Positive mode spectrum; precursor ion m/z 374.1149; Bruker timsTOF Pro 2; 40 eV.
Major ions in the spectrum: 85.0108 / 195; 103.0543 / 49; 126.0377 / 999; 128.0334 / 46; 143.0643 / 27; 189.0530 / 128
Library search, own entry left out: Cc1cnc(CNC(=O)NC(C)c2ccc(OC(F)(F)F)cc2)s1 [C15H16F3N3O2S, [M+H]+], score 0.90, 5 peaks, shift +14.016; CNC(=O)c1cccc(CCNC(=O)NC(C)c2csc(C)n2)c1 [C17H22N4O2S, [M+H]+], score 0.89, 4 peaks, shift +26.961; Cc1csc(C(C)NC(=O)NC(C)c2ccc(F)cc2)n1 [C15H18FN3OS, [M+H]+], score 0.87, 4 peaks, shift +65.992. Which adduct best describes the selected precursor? [M+H]+. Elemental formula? C16H18F3N3O2S. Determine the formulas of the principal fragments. 189.0530 C9H8F3O+; 126.0377 C6H8NS+; 103.0543 C8H7+. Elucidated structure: Cc1nc(CNC(=O)NC(C)c2ccc(OC(F)(F)F)cc2)c(C)s1.
